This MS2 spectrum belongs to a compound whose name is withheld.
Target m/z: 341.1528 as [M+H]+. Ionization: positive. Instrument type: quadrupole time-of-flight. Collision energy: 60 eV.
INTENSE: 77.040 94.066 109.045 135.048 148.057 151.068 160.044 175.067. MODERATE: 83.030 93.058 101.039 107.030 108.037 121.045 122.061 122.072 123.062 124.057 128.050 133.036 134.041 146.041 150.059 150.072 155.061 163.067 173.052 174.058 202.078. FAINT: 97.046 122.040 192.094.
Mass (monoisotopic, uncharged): 340.1448. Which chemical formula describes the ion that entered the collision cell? C17H18FN6O+. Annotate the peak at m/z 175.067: C10H8FN2+. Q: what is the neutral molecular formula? C17H17FN6O. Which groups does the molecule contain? amide, benzene ring, pyrazole, aryl fluoride. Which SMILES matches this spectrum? Cc1cc(F)ccc1-n1ccc(NC(=O)C2CCc3[nH]nnc3C2)n1. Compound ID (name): N-[1-(4-fluoro-2-methylphenyl)-1H-pyrazol-3-yl]-4,5,6,7-tetrahydro-1H-1,2,3-benzotriazole-5-carboxamide.
